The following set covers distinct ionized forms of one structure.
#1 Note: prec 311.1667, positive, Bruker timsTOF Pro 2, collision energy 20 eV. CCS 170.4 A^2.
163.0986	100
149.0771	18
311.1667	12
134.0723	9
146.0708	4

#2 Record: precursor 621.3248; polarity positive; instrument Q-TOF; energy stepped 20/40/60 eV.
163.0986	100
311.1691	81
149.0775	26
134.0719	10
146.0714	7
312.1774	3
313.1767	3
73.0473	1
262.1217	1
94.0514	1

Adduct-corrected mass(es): 310.1594 from 311.1667 as [M+H]+; 310.1588 from 621.3248 as [2M+H]+.
Deduce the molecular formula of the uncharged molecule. C18H19FN4
Fragment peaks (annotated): from the [M+H]+ precursor, 163.0986 C8H11N4+; 149.0771 C10H10F+; 146.0708 C8H8N3+; 134.0723 C7H8N3+
Report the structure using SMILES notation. Fc1ccc2c(c1)CCCC2NCCc1nnc2ccccn12
State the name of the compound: 6-fluoro-N-(2-{[1,2,4]triazolo[4,3-a]pyridin-3-yl}ethyl)-1,2,3,4-tetrahydronaphthalen-1-amine
